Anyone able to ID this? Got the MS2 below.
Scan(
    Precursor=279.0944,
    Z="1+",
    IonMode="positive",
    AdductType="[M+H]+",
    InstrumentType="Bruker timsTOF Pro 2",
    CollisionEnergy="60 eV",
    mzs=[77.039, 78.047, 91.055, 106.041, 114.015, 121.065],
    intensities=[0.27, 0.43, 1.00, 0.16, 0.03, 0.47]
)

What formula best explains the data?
C14H12F2N2O2
Molecular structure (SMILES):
COc1cccc(CNC(=O)c2ncc(F)cc2F)c1
